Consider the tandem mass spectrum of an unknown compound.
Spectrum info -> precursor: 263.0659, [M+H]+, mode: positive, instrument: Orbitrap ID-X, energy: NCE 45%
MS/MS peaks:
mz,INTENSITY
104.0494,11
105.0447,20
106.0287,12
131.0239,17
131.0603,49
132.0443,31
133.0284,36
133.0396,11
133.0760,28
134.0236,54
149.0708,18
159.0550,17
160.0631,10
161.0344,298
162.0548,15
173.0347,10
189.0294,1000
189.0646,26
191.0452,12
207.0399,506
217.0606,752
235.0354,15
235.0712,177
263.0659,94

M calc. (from [M+H]+): 263.0659 - 1.0073 = 262.0586 Da
We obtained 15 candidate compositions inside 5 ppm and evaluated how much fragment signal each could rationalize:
C10H12F2N2O2S -0.5 ppm, 88%
C12H10N2O5 -1.3 ppm, 99%
C11H16FO2PS -2.5 ppm, 80%
Selected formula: C12H10N2O5 (error -1.3 ppm, RDBE 9).
The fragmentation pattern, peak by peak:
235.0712 C11H11N2O4+, loss of carbon monoxide (CO)
217.0606 C11H9N2O3+, loss of formic acid (or H2O + CO) (CH2O2)
207.0399 C9H7N2O4+, loss of C3H4O
189.0294 C9H5N2O3+, loss of C3H6O2 (methyl acetate or propionic acid)
161.0344 C8H5N2O2+, loss of C4H6O3
The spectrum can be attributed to cinoxacin, C12H10N2O5, CCn1nc(C(=O)O)c(=O)c2cc3c(cc21)OCO3.
Compound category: Organoheterocyclic compounds > Diazanaphthalenes > Benzodiazines
